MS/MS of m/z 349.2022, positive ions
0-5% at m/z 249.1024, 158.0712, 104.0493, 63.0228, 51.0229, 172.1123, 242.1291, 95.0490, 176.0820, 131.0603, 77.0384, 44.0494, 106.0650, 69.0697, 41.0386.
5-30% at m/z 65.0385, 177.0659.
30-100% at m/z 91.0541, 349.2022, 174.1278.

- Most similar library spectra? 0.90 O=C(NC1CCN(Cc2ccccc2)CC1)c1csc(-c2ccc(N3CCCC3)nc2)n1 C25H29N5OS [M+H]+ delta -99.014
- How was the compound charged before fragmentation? [M+H]+
- What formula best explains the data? C21H24N4O
- Parent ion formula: C21H25N4O+
- Annotate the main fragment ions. 174.1278 C12H16N+, 158.0712 C9H8N3+, 91.0541 C7H7+, 65.0385 C5H5+
- Class-specific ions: 91.0541 = benzyl/tropylium
- rdbe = 12
- Annotation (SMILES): Cc1ccn2cc(C(=O)NC3CCN(Cc4ccccc4)CC3)nc2c1
- MS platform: Orbitrap ID-X, MSn scans merged into one pseudo-MS2
- Energy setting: NCE 20/40/45/60 merged
